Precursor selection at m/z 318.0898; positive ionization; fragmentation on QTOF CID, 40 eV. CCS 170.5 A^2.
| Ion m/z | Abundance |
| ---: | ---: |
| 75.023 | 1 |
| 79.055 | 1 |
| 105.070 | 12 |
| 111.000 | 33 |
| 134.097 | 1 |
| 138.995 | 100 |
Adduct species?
[M+H]+
Exact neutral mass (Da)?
317.0819
Provide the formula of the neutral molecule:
C17H16ClNO3
Annotated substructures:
carboxylic acid; amide; benzene ring; aryl chloride
Molecular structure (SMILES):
O=C(O)CN(CCc1ccccc1)C(=O)c1ccc(Cl)cc1
